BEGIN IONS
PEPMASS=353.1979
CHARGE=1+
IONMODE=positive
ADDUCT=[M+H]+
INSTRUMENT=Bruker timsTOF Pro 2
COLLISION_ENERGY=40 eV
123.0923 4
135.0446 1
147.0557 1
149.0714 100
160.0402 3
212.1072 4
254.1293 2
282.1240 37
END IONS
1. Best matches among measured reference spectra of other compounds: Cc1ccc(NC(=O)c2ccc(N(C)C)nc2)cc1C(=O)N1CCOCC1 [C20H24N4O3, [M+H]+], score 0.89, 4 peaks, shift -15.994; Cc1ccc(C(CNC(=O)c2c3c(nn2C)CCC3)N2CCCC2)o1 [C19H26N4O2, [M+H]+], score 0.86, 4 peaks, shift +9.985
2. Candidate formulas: C20H24N4O2 (+2.0 ppm), C10H22F2N10O2 (+3.1 ppm), C16H32O6S (-3.8 ppm), C16H30ClFN2O3 (-6.5 ppm); 40 CHNOPSFCl formulas within 10 ppm
3. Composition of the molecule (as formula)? C20H24N4O2
4. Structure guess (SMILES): Cc1ccc(C(=O)NCC2CC2)cc1NC(=O)c1cnn2c1CCCC2
